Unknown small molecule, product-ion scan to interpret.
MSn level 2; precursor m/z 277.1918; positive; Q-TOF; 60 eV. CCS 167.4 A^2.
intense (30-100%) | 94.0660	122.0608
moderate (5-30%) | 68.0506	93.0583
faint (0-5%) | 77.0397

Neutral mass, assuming [M+H]+: 277.1918 - 1.0073 = 276.1845 Da.
Of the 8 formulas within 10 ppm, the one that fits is C16H24N2O2 (+2.7 ppm, RDBE 6).
Peak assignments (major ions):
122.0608 C7H8NO+, loss of C9H17NO
94.0660 C6H8N+, loss of C10H17NO2
93.0583 C6H7N+, loss of C10H18NO2
68.0506 C4H6N+, loss of C12H19NO2
The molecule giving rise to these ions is OCCN(Cc1cnc(C2CC2)o1)C1CC2CCC1C2 (C16H24N2O2).
